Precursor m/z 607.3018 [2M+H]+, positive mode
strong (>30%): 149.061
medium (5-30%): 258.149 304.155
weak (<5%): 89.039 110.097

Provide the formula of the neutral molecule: C17H21NO4
Key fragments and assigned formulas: 304.155 C17H22NO4+; 258.149 C16H20NO2+; 149.061 C9H9O2+; 110.097 C7H12N+; 89.039 C7H5+
Number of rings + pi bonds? 8
Suggested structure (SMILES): C1N(C(=O)c2ccc(COC)cc2)CC2CCCC12C(=O)O
Compound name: (3aS,6aR)-2-[4-(methoxymethyl)benzoyl]-octahydrocyclopenta[c]pyrrole-3a-carboxylic acid
Instrument: Bruker timsTOF Pro 2
Collision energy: 60 eV
Collision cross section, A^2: 237.8
